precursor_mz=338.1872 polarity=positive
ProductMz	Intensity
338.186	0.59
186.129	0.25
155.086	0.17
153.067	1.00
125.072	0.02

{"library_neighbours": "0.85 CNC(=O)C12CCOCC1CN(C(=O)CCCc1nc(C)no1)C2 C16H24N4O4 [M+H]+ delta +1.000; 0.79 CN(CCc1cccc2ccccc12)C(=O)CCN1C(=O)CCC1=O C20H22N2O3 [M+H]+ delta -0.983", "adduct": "[M+H]+", "neutral_mass": "337.1790", "formula": "C20H23N3O2", "fragments": "186.129 C13H16N+, 155.086 C12H11+, 153.067 C7H9N2O2+", "smiles": "Cc1noc(CCCC(=O)N(C)CCc2cccc3ccccc23)n1", "instrument": "Bruker timsTOF Pro 2", "collision_energy": "20 eV", "ccs": "174.4"}
